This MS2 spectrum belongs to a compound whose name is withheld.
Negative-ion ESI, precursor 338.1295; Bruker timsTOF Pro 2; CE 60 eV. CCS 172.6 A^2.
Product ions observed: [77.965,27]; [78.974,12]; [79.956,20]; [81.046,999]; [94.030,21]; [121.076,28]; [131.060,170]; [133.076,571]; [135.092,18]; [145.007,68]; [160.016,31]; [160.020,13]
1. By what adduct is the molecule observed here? [M-H]-
2. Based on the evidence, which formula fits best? C14H21N5O3S
3. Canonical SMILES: COC1CC(c2nc(C)c(C)[nH]2)N(S(=O)(=O)c2cn(C)cn2)C1
